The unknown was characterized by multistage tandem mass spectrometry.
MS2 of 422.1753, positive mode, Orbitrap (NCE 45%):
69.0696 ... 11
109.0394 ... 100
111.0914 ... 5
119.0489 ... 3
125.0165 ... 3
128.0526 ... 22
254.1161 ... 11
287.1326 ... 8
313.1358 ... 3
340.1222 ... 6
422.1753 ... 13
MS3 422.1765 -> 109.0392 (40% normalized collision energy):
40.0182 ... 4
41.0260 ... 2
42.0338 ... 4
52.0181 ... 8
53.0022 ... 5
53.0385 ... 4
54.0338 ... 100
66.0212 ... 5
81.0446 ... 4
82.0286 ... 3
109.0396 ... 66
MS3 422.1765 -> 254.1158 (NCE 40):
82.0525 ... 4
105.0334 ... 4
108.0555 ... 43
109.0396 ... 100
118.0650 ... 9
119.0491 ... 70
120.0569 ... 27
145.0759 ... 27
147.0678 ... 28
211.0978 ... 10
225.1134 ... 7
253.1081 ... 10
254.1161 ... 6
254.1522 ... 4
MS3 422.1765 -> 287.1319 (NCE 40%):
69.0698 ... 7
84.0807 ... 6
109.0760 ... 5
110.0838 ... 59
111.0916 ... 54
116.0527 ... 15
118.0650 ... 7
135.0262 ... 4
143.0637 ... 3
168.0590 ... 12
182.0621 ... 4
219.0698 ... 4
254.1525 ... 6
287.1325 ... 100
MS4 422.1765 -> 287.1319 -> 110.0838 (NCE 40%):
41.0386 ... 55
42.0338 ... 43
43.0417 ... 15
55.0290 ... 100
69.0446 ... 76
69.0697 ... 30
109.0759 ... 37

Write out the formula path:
C21H24N7OS+ -(C16H19N5S)-> C5H5N2O+
Adduct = [M+H]+
Formula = C21H23N7OS
Smiles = Cc1cccc(-c2nc3sc(N4CCCCC4)nn3c2NC(=O)c2ccnn2C)c1
